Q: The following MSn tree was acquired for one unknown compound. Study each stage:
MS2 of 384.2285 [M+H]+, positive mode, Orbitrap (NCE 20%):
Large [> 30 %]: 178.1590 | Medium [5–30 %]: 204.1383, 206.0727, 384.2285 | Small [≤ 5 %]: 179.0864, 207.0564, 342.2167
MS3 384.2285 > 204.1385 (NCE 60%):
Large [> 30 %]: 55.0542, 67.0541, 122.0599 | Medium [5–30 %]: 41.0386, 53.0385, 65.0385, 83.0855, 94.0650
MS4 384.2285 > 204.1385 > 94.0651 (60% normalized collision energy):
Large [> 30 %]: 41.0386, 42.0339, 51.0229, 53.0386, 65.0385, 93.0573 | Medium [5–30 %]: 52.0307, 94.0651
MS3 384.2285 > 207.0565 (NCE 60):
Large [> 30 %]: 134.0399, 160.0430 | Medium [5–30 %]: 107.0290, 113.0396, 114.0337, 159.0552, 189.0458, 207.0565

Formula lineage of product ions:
C22H30N3O3+ -(C9H12N2O2)-> C13H18NO+ -(C7H10O)-> C6H8N+
Formula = C22H29N3O3
Name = 1-cyclohexyl-N-(4-acetamido-3-methoxyphenyl)-2,5-dimethyl-1H-pyrrole-3-carboxamide
Smiles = COc1cc(NC(=O)c2cc(C)n(C3CCCCC3)c2C)ccc1NC(C)=O
